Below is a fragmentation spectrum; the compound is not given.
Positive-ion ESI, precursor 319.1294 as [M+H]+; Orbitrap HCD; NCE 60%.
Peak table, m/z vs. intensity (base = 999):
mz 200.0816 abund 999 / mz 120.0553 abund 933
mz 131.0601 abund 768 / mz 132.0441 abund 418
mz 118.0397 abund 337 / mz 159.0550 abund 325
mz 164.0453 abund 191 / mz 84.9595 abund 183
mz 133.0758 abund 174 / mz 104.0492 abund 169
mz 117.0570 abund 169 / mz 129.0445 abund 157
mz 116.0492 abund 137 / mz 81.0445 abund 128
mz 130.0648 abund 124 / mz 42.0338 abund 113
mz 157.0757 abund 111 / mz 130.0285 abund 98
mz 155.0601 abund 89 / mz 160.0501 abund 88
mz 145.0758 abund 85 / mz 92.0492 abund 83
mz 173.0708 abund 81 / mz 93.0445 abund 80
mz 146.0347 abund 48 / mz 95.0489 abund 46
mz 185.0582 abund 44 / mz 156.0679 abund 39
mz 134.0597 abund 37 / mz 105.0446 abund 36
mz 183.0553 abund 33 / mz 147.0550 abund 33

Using [M+H]+, the arithmetic 319.1294 - 1.0073 gives 318.1221 Da for M.
Considering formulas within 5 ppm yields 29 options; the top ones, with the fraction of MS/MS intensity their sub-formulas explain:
C9H18N8O3S -0.4 ppm, 64%
C17H14N6O -2.5 ppm, 94%
C9H16ClFN10 -3.4 ppm, 82%
C10H19N6O4P +5.0 ppm, 81%
Fragment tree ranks C17H14N6O first (-2.5 ppm, RDBE 14).
Product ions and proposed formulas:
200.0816 C11H10N3O+, loss of C6H5N3
157.0757 C10H9N2+, loss of C7H6N4O
155.0601 C10H7N2+, loss of C7H8N4O
145.0758 C9H9N2+, loss of C8H6N4O
120.0553 C6H6N3+, loss of C11H9N3O
118.0397 C6H4N3+, loss of C11H11N3O
81.0445 C4H5N2+, loss of C13H10N4O
Each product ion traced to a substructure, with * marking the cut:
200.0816 *C(=O)Nc1cc(C)nn1-c1ccccc1
157.0757 *c1cc(C)nn1-c1ccccc1
155.0601 *c1cc(C)nn1-c1ccccc1
145.0758 *c1cc(*)n(-c2ccccc2)n1
Answer: C17H14N6O, Cc1cc(NC(=O)c2ccc3nccn3n2)n(-c2ccccc2)n1
